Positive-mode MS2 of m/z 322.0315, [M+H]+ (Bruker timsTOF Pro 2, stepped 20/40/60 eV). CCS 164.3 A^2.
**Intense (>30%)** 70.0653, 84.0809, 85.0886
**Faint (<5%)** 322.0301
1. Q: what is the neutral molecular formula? C12H13ClFNO4S
2. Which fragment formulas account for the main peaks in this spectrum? 85.0886 C5H11N+, 84.0809 C5H10N+, 70.0653 C4H8N+
3. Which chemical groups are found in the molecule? carboxylic acid, sulfonamide, benzene ring, aryl fluoride, aryl chloride
4. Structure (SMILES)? CCN(C1CC1)S(=O)(=O)c1cc(F)c(Cl)c(C(=O)O)c1
